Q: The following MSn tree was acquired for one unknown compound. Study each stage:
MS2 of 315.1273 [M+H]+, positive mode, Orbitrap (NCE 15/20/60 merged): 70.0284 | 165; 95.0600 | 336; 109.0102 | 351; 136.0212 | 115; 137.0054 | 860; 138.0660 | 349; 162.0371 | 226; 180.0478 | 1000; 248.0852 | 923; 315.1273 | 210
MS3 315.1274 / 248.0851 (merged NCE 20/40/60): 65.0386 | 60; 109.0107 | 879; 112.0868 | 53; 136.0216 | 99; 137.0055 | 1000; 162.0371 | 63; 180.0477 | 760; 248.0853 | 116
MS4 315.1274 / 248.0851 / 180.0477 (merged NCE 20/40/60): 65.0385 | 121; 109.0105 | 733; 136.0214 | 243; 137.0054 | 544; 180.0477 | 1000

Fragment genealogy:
C16H19N4OS+, minus C4H5N gives C12H14N3OS+, minus C3H4N2 gives C9H10NOS+
Q: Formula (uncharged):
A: C16H18N4OS
Q: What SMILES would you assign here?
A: O=C(CC(c1ccsc1)n1cccc1)NCCn1cccn1
Q: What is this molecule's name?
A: N-[2-(1H-pyrazol-1-yl)ethyl]-3-(1H-pyrrol-1-yl)-3-(thiophen-3-yl)propanamide
